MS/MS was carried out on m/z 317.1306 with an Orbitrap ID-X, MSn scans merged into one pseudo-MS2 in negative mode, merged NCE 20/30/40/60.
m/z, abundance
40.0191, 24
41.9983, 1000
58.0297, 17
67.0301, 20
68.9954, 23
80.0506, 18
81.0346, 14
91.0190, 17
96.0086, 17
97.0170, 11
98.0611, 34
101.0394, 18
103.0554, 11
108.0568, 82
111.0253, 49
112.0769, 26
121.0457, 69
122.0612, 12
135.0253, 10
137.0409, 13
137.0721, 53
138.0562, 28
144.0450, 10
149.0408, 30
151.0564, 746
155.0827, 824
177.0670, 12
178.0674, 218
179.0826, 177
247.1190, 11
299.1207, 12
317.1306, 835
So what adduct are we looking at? [M-H]-
Give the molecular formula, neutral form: C17H19FN2O3
What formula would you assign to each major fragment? 155.0827 C7H11N2O2-; 151.0564 C9H8FO-; 41.9983 CNO-
Give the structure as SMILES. c1cc2oc(CNC(=O)C3CCN(C)C(=O)C3)c(C)c2cc1F
